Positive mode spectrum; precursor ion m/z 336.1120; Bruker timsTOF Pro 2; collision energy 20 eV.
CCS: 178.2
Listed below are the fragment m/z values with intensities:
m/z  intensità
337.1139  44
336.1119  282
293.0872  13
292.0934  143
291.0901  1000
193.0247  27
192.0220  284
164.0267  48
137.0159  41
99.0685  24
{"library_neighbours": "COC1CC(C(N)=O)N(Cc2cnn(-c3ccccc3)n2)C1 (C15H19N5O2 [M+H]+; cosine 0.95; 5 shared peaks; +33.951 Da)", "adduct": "[M+H]+", "neutral_mass": "335.1037", "formula": "C16H18ClN3O3", "fragments": "291.0901 C15H16ClN2O2+, 192.0220 C10H7ClNO+, 164.0267 C9H7ClN+", "smiles": "CC1OCCN(Cc2coc(-c3cccc(Cl)c3)n2)C1C(N)=O"}
